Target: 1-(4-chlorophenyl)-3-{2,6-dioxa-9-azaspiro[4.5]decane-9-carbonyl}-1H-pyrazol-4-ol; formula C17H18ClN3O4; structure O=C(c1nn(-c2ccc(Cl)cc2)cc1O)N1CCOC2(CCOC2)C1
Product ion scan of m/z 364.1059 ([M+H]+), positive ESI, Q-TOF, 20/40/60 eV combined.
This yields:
**abundant, >30%** 221.012 [C10H6ClN2O2+], 83.049 [C5H7O+], 364.106 [C17H19ClN3O4+], 138.011
**less abundant, 5-30%** 111.000 [C6H4Cl+], 144.102 [C7H14NO2+], 264.053 [C12H11ClN3O2+], 294.064 [C13H13ClN3O3+], 126.092 [C7H12NO+]
**low abundance, <5%** 265.046, 74.060 [C3H8NO+]
CCS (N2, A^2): 181.6
